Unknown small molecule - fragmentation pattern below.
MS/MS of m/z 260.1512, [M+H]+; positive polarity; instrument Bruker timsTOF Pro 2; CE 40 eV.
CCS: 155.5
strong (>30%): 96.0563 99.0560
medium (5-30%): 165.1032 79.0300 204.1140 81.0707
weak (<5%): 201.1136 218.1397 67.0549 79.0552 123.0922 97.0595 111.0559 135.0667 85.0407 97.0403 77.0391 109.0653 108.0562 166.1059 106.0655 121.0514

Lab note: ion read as [M+H]+, so M = 260.1512 - 1.0073 = 259.1439 Da.
Candidate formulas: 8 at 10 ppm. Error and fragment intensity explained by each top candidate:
C10H18FN5O2 -2.0 ppm, 97%
C13H17N5O +2.4 ppm, 99%
C11H22N3O2P -4.0 ppm, 99%
C12H22ClN3O -4.7 ppm, 94%
Equal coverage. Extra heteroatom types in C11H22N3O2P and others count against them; C13H17N5O stands (+2.4 ppm, RDBE 8).
Interpretation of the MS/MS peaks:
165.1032 C9H13N2O+, loss of C4H5N3
99.0560 C4H7N2O+, loss of C9H11N3
96.0563 C4H6N3+, loss of C9H12N2O
81.0707 C6H9+, loss of C7H9N5O
79.0300 C4H3N2+, loss of C9H15N3O
Each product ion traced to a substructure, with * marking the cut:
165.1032 *C1CCC(Cc2nnc(C)o2)C1
99.0560 *Cc1nnc(C)o1
96.0563 *Nc1ncccn1
81.0707 *CC1CCC(*)C1
Note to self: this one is Cc1nnc(CC2CCC(Nc3ncccn3)C2)o1, C13H17N5O.
